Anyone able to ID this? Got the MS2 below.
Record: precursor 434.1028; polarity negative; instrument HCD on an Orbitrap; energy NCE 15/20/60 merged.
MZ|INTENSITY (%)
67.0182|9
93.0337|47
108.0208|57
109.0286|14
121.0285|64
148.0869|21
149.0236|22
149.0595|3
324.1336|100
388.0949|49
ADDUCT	[M+HCOO]-
FORMULA	C18H19N3O5S
SMILES	c1cc(NC(=O)C2Oc3ccccc3OC2C)cc2c1N(C)S(=O)(=O)N2C
